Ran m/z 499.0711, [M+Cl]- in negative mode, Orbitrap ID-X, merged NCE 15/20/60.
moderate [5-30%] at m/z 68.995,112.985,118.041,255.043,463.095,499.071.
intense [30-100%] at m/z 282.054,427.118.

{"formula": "C22H18Cl2N8", "neutral_losses": "ClH (hydrogen chloride) to 463.095", "class": "Pyrimidines and pyrimidine derivatives", "smiles": "Cc1cnc(-c2cnc(NCCNc3ccc(C#N)cn3)nc2-c2ccc(Cl)cc2Cl)[nH]1"}
